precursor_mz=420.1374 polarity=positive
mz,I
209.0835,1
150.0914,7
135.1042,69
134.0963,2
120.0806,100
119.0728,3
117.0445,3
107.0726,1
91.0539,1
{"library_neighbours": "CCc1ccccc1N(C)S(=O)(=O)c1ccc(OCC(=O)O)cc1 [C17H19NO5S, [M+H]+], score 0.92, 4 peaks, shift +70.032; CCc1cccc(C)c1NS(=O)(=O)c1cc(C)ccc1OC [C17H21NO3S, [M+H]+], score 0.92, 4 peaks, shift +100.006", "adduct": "[M+H]+", "formula": "C23H21N3O3S", "precursor_ion": "C23H22N3O3S+", "fragments": "135.1042 C9H13N+, 120.0806 C8H10N+", "smiles": "CCc1ccccc1N(C)S(=O)(=O)c1ccccc1-c1nc(-c2ccccc2)no1", "name": "N-(2-ETHYLPHENYL)-N-METHYL-2-(3-PHENYL-1,2,4-OXADIAZOL-5-YL)BENZENE-1-SULFONAMIDE", "instrument": "Orbitrap ID-X", "collision_energy": "60% (normalized)"}
